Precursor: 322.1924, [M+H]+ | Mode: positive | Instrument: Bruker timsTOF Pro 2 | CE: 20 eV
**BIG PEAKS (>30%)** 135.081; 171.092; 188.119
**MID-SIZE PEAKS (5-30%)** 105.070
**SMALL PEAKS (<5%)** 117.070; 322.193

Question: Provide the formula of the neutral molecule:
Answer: C20H23N3O
Question: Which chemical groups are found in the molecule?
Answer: alcohol; secondary amine; benzene ring; pyrazole
Question: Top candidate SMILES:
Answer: CC(NCc1cccc(-c2cnn(C)c2)c1)c1cccc(CO)c1
